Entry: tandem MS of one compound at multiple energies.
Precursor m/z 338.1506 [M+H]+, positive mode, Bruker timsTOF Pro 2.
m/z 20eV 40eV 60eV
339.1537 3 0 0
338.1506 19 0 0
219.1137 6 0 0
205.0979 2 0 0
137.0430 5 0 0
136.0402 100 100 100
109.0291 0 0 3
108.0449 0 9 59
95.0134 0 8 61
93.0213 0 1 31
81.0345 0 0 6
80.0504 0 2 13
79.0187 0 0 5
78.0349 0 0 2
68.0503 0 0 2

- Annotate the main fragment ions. 136.0402 C7H6NO2+, 108.0449 C6H6NO+, 93.0213 C5H3NO+, 80.0504 C5H6N+
- Deduce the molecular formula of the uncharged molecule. C19H19N3O3
- 2D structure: COc1ccc(C(=O)N2CCCCC2c2nc3ccccc3o2)cn1
